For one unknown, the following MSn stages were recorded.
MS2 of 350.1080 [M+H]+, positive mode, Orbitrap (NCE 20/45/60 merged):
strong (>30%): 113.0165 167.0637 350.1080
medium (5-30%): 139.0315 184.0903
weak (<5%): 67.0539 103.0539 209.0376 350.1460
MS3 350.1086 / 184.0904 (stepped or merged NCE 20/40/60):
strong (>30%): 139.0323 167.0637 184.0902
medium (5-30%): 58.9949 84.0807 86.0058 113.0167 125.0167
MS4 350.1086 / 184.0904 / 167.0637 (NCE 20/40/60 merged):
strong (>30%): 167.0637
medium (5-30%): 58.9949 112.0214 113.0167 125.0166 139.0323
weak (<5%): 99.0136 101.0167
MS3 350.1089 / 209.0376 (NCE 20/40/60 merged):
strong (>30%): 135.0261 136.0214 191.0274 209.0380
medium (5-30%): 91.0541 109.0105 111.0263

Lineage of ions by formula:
C17H21ClN3OS+, minus C9H7ClO gives C8H14N3S+, minus H3N gives C8H11N2S+
- Which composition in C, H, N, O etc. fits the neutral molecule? C17H20ClN3OS
- Structural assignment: O=C(CCc1cccc(Cl)c1)NCC1CCCN1c1nccs1
